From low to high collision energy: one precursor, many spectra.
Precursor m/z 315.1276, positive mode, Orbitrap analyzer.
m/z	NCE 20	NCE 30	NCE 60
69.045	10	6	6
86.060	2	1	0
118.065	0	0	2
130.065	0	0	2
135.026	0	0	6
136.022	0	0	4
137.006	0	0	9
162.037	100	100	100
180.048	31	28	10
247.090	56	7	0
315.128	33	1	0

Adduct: [M+H]+
Formula: C16H18N4OS
Smiles: O=C(CC(c1ccsc1)n1cccc1)NCCn1ccnc1
Name: EiM08-39310
